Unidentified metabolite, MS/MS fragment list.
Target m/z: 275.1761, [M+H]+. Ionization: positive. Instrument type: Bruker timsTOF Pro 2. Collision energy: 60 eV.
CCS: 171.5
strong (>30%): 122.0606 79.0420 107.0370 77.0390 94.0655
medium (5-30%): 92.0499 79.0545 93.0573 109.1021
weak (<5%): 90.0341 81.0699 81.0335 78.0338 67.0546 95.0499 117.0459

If [M+H]+ is correct, the neutral compound is 275.1761 - 1.0073 = 274.1688 Da.
Within 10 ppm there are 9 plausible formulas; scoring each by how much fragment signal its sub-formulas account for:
C9H22N8S 0.0 ppm, 85%
C13H23FN2O3 -1.6 ppm, 38%
C16H22N2O2 +2.5 ppm, 100%
C11H23ClN6 +5.7 ppm, 78%
C9H19FN8O +8.2 ppm, 99%
Most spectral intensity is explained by C16H22N2O2; it sits at +2.5 ppm with RDBE 7.
Identify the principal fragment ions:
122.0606 C7H8NO+, loss of C9H15NO
107.0370 C6H5NO+, loss of C10H18NO
94.0655 C6H8N+, loss of C10H15NO2
92.0499 C6H6N+, loss of C10H17NO2
79.0545 C6H7+, loss of C10H16N2O2
79.0420 C5H5N+, loss of C11H18NO2
77.0390 C6H5+, loss of C10H18N2O2
Which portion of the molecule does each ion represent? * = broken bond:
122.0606 *Cc1cccc(OC)n1
107.0370 *c1cccc(OC)n1
94.0655 *Cc1cccc(*)n1
92.0499 *Cc1cccc(*)n1
Conclusion: N-({bicyclo[2.2.1]heptan-2-yl}methyl)-2-(6-methoxypyridin-2-yl)acetamide, C16H22N2O2, COc1cccc(CC(=O)NCC2CC3CCC2C3)n1.
